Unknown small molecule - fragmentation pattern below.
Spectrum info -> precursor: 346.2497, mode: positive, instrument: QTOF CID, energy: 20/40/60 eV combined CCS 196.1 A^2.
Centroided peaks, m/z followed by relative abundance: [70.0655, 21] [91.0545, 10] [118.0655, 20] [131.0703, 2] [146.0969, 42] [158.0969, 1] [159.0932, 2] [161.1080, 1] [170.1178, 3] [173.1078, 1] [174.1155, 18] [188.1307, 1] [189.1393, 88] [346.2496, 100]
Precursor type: [M+H]+
Exact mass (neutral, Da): 345.2416
Formula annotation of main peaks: 189.1393 C12H17N2+; 146.0969 C10H12N+; 70.0655 C4H8N+
Write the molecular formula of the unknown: C20H31N3O2
How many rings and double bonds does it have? 7
Compound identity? 1-(4-methoxypiperidin-1-yl)-3-[4-(3-methylphenyl)piperazin-1-yl]propan-1-one
Connectivity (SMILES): COC1CCN(C(=O)CCN2CCN(c3cccc(C)c3)CC2)CC1
